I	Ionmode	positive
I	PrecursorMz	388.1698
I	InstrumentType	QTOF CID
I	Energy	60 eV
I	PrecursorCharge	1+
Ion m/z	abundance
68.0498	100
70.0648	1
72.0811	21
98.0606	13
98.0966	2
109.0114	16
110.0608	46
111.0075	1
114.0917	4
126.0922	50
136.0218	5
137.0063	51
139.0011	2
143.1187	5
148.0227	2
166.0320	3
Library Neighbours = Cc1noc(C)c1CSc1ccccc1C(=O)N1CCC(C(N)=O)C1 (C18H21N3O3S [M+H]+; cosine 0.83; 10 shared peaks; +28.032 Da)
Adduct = [M+H]+
Candidate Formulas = C17H26FN3O4S (-0.7 ppm), C20H25N3O3S (+2.2 ppm), C10H20F3N9O4 (+9.0 ppm); 93 CHNOPSFCl formulas within 10 ppm
Formula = C20H25N3O3S
Rdbe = 10
Groups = amide, thioether, benzene ring, pyrrolidine
Smiles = Cc1noc(C)c1CSc1ccccc1C(=O)NCCC(=O)N1CCCC1
